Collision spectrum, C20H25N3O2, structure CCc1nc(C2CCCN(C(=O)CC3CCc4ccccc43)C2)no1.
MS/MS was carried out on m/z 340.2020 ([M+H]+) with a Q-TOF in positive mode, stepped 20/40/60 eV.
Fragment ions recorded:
84.0819 [22] [C5H10N+]  91.0546 [61] [C7H7+]  97.0763 [23] [C5H9N2+]  109.0764 [97] [C6H9N2+]  115.0546 [113] [C9H7+]  117.0703 [624] [C9H9+]  126.1031 [410] [C6H12N3+]  127.0870 [24] [C6H11N2O+]  153.1030 [42] [C8H13N2O+]  182.1296 [999] [C9H16N3O+]  340.2031 [410] [C20H26N3O2+]
